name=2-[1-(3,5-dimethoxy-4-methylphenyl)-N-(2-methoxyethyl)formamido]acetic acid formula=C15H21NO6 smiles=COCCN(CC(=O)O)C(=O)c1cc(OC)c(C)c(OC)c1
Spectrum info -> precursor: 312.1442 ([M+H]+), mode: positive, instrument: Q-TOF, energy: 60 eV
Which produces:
136.0524 (30) <C8H8O2+>;
127.0548 (57);
123.0809 (15) <C8H11O+>;
121.0290 (47);
108.0572 (23) <C7H8O+>;
91.0543 (100) <C7H7+>;
79.0544 (24);
77.0387 (32) <C6H5+>
